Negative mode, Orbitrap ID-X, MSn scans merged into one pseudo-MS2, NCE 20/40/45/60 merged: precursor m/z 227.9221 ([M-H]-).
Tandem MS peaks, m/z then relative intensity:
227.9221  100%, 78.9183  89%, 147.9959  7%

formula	C8H5BrClN
fragments	147.9959 C8H3ClN-; 78.9183 Br-
diagnostic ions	78.9183 = bromide
np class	Alkaloids; Tryptophan alkaloids
groups	benzene ring; indole; aryl chloride; aryl bromide
smiles	c12ccc(Br)cc1[nH]cc2Cl
name	6-bromo-3-chloro-1H-indole
